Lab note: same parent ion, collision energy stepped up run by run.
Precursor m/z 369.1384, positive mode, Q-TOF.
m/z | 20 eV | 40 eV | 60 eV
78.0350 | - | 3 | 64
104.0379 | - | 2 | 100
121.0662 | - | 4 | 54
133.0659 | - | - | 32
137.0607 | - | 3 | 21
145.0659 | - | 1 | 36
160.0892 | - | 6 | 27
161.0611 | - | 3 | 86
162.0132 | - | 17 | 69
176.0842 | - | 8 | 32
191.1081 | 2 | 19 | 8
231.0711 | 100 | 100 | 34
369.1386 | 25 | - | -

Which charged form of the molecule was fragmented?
[M+H]+
Which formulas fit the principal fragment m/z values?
231.0711 C11H11N4S+, 191.1081 C12H15O2+, 162.0132 C7H4N3S+, 161.0611 C10H9O2+, 145.0659 C10H9O+, 137.0607 C8H9O2+, 133.0659 C9H9O+, 121.0662 C8H9O+
State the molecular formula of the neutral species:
C19H20N4O2S
Annotated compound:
2-{5-[2-(2,4-dimethoxyphenyl)pyrrolidin-1-yl]-1,3,4-thiadiazol-2-yl}pyridine
Top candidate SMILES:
COc1ccc(C2CCCN2c2nnc(-c3ccccn3)s2)c(OC)c1
